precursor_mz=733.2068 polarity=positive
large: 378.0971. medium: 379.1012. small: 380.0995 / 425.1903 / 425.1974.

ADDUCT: [2M+Na]+
NEUTRAL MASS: 355.1090
FORMULA: C16H21NO6S
INSTRUMENT: Bruker timsTOF Pro 2
COLLISION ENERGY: 20/40/60 eV combined
CCS: 263.1
